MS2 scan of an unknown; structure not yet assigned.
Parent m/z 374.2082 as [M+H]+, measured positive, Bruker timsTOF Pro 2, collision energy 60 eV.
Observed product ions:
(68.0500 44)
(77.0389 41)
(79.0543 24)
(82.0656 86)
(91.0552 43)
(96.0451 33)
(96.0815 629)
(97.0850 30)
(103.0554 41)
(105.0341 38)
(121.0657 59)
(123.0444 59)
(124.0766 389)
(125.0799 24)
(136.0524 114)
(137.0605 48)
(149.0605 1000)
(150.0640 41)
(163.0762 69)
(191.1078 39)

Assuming [M+H]+, subtracting the adduct gives 374.2082 - 1.0073 = 373.2009 Da for the neutral.
10 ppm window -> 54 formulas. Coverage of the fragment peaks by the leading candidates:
C13H27N9O2S +0.2 ppm, 99%
C20H27N3O4 +2.1 ppm, 98%
C15H28ClN7O2 +4.3 ppm, 99%
Rather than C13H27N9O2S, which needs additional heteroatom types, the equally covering C20H27N3O4 is selected (+2.1 ppm, RDBE 9).
Major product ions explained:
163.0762 C10H11O2+, loss of C10H17N3O2
149.0605 C9H9O2+, loss of C11H19N3O2
136.0524 C6H6N3O+, loss of C14H22O3
124.0766 C7H10NO+, loss of C13H18N2O3
123.0444 C7H7O2+, loss of C13H21N3O2
96.0815 C6H10N+, loss of C14H18N2O4
82.0656 C5H8N+, loss of C15H20N2O4
Matched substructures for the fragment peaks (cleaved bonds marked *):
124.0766 *C1CC(=O)N(C2CC2)C1
Final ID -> CC(C)(CNC(=O)NC1CC(=O)N(C2CC2)C1)c1ccc2c(c1)OCCO2 | C20H27N3O4
